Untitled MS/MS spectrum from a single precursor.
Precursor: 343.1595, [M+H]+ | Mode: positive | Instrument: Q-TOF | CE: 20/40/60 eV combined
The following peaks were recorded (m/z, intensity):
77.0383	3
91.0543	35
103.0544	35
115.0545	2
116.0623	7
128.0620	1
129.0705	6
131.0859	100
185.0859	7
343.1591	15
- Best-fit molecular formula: C18H22N4OS
- Propose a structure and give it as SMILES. Cc1nsc(N2CCN(C(=O)C3(c4ccccc4)CCC3)CC2)n1
